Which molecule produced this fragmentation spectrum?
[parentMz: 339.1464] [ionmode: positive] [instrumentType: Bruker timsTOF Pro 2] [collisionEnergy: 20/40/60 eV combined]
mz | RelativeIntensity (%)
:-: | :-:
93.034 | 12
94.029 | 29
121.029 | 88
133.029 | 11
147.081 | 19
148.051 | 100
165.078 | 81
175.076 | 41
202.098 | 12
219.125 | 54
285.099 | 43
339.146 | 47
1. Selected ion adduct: [M+H]+
2. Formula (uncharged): C18H18N4O3
3. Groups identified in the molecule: amide, benzene ring, furan
4. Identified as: 2-(cyclopropylmethoxy)-N-{[3-(furan-2-yl)-1H-1,2,4-triazol-5-yl]methyl}benzamide
5. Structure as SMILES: O=C(NCc1nc(-c2ccco2)n[nH]1)c1ccccc1OCC1CC1
